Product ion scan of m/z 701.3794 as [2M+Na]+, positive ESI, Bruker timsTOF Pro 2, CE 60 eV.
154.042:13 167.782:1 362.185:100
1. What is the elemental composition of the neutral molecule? C20H25N3O2
2. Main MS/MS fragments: 362.185 C20H25N3NaO2+
3. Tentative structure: CCn1ccnc1C1OCCC1NC(=O)C1(Cc2ccccc2)CC1
